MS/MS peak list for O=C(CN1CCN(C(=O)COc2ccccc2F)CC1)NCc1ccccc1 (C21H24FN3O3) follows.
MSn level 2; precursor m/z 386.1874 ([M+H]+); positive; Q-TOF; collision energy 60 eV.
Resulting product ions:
DOMINANT | 70.0663 [C4H8N+] 82.0662 [C5H8N+] 85.0533 [C4H7NO+] 91.0551 95.0300 [C6H4F+] 97.0457 [C6H6F+] 97.0772 [C5H9N2+] 98.0849 [C5H10N2+] 99.0928 [C5H11N2+] 125.0405 [C7H6FO+] 125.0717
INTERMEDIATE | 84.0694 [C4H8N2+]
